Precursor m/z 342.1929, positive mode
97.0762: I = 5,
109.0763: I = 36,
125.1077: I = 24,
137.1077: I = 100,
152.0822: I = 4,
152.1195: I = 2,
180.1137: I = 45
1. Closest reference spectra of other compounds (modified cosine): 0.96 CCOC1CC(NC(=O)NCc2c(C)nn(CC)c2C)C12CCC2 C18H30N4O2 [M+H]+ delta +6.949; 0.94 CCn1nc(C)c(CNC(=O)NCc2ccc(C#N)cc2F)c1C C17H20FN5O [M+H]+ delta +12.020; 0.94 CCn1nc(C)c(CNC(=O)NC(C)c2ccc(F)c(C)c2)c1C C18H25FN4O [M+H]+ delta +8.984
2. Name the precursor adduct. [M+H]+
3. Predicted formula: C18H23N5O2
4. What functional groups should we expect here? nitrile; urea; benzene ring; pyrazole
5. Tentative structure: CCn1nc(C)c(CNC(=O)NCCOc2ccc(C#N)cc2)c1C
6. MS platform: Bruker timsTOF Pro 2
7. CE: 40 eV
8. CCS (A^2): 170.5
